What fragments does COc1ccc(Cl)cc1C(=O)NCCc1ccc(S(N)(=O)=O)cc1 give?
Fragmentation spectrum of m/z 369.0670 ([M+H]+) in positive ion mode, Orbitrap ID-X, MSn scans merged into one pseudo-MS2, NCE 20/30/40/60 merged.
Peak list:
63.0229:0.41  65.0386:0.03  75.0229:0.17  77.0386:0.04  81.0335:0.06  94.0413:0.05  95.0491:0.05  97.9918:0.06  103.0541:0.03  110.9997:0.04  113.0152:0.03  125.9867:0.43  129.0102:0.16  139.0058:0.14  153.9817:0.03  165.0700:0.03  169.0052:1.00  171.9924:0.05  259.0523:0.04  304.0743:0.03
